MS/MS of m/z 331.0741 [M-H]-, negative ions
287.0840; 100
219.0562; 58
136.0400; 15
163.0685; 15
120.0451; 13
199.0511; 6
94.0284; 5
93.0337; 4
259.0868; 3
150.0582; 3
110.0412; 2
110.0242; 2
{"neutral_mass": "332.0808", "formula": "C16H13FN2O5", "precursor_ion": "C16H12FN2O5-", "fragments": "287.0840 C15H12FN2O3-; 219.0562 C14H7N2O-; 136.0400 C7H6NO2-", "neutral_losses": "CO2 (carbon dioxide) to 287.0840", "smiles": "O=C(O)c1ccc(C(=O)NC2CCN(c3ccccc3F)C2=O)o1", "instrument": "Bruker timsTOF Pro 2", "collision_energy": "stepped 20/40/60 eV", "ccs": "184.6"}
